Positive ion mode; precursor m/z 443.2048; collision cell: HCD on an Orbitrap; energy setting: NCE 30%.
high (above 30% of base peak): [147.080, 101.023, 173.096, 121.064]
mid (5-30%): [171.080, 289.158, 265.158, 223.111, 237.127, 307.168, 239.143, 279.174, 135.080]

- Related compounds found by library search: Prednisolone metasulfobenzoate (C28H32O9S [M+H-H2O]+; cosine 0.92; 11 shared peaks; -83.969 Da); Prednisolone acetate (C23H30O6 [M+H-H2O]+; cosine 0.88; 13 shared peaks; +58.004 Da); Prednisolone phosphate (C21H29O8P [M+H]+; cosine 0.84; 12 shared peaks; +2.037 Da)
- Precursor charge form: [M+H-H2O]+
- Mass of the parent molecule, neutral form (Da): 460.2097
- Molecular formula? C25H32O8
- Label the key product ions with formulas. 173.096 C12H13O+; 171.080 C12H11O+; 147.080 C10H11O+; 121.064 C8H9O+; 101.023 C4H5O3+
- Into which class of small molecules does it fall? Pregnane steroids
- Report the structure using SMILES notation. CC12C=CC(=O)C=C1CCC1C2C(O)CC2(C)C1CCC2(O)C(=O)COC(=O)CCC(=O)O
- Exam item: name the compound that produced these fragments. Prednisolone hemisuccinate
